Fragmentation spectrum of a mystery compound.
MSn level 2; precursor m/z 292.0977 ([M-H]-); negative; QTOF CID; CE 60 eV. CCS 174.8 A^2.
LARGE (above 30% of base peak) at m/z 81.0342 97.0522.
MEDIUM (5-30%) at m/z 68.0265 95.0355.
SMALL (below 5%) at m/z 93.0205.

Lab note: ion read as [M-H]-, so M = 292.0977 + 1.0073 = 293.1050 Da.
Elemental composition C13H16ClN5O (+2.2 ppm, RDBE 8), picked from 34 formulas within 10 ppm.
Subformula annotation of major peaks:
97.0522 C3H5N4-, loss of C10H10ClNO
95.0355 C3H3N4-, loss of C10H12ClNO
68.0265 C2H2N3-, loss of C11H13ClN2O
Compound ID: 2-(4-chlorophenyl)-2-(dimethylamino)-N-[(4H-1,2,4-triazol-3-yl)methyl]acetamide; molecular formula C13H16ClN5O; SMILES CN(C)C(C(=O)NCc1nnc[nH]1)c1ccc(Cl)cc1
